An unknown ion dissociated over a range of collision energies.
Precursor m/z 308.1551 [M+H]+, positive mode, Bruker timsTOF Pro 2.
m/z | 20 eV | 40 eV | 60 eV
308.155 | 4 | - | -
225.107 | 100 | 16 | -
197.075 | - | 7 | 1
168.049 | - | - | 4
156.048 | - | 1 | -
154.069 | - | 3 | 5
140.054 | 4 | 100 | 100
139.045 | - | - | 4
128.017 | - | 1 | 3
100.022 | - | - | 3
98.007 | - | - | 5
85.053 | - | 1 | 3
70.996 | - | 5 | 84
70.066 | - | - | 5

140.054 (C7H10NS+) becomes the base peak at high energy, while 225.107 (C11H17N2OS+) holds that role at low energy.
1. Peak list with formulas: 225.107 C11H17N2OS+, 140.054 C7H10NS+
2. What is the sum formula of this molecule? C14H21N5OS
3. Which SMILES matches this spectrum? CC(C)c1nc(CN2CCOCC2c2ncnn2C)cs1
4. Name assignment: 3-(1-methyl-1H-1,2,4-triazol-5-yl)-4-{[2-(propan-2-yl)-1,3-thiazol-4-yl]methyl}morpholine
